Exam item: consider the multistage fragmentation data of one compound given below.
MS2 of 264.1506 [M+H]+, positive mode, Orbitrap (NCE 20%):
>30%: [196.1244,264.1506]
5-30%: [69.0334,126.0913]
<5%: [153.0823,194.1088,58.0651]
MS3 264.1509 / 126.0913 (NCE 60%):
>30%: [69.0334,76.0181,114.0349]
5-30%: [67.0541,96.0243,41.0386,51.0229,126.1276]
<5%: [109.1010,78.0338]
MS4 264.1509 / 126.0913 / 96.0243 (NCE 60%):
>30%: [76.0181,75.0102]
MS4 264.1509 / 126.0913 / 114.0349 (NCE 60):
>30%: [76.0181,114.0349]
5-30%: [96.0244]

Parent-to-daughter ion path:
C14H19FN3O+, minus C7H7FN2 gives C7H12NO+
Chemical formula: C14H18FN3O
Please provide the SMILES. n1c(F)cccc1N1CCCN(C(=O)C2CC2)CC1
